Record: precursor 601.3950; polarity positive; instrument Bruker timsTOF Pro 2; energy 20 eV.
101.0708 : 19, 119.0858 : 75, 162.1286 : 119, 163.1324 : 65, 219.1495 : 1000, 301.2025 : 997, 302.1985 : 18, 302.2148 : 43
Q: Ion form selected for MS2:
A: [2M+H]+
Q: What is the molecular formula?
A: C17H24N4O
Q: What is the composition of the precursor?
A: C34H49N8O2+
Q: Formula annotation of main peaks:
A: 301.2025 C17H25N4O+; 219.1495 C13H19N2O+; 119.0858 C9H11+
Q: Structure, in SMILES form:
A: Cc1ccc(C(C)N(C)C(=O)NC(C)c2cnn(C)c2)cc1
